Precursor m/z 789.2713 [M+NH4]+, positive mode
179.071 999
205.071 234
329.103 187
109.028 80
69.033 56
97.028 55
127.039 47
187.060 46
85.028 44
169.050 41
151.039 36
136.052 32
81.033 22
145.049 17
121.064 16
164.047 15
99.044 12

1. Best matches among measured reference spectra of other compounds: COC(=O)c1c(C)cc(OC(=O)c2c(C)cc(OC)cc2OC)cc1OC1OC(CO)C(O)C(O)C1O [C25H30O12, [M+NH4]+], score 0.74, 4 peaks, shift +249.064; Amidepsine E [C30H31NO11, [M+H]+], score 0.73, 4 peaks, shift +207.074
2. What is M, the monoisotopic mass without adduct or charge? 771.2374
3. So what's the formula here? C37H41NO17
4. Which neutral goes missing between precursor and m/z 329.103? C19H28N2O11
5. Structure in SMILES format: COc1cc(C)c(C(=O)Oc2cc(C)c(C(=O)Oc3cc(C)c(C(=O)NC(C)C(=O)O)c(O)c3)c(OC3OC(CO)C(O)C(O)C3OC(C)=O)c2)c(OC)c1
6. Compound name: Amidepsine H
7. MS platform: Orbitrap ID-X
8. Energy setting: NCE 15/20/60 merged
